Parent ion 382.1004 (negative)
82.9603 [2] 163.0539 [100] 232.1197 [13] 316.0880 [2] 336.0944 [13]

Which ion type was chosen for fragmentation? [M+HCOO]-
From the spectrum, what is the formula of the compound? C11H17F2N5O3S
Fragment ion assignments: 336.0944 C11H16F2N5O3S-, 163.0539 C5H11N2O2S-
Structure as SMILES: CNS(=O)(=O)C1CCN(C(=O)Nc2cnn(C)c2C(F)F)C1
Instrument: Orbitrap ID-X
Collision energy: NCE 20
